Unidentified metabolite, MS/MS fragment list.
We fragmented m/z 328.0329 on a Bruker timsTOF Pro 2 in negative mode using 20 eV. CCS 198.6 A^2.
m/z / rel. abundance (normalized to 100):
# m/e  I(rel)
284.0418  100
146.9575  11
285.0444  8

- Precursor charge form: [M-H]-
- Proposed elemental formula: C13H15NO5S2
- In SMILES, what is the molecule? CC(C)N(Cc1ccco1)S(=O)(=O)c1csc(C(=O)O)c1
